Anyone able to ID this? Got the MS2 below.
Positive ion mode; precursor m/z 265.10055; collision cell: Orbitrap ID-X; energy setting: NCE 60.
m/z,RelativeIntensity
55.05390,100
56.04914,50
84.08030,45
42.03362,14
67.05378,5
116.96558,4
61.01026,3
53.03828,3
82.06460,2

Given [M+H]+, one obtains M = 265.10055 - 1.0073 = 264.0933 Da.
Elemental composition C13H16N2O2S (+0.1 ppm, RDBE 7), picked from 10 formulas within 5 ppm.
Proposed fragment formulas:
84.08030 C5H10N+, loss of C8H7NO2S; tetrahydropyridinium (piperidine type)
67.05378 C5H7+, loss of C8H10N2O2S
56.04914 C3H6N+, loss of C10H11NO2S
55.05390 C4H7+, loss of C9H10N2O2S
42.03362 C2H4N+, loss of C11H13NO2S
Substructure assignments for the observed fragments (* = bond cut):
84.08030 *C1CCNCC1
All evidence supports C13H16N2O2S with the connectivity COc1ccc2nc(OC3CCNCC3)sc2c1.
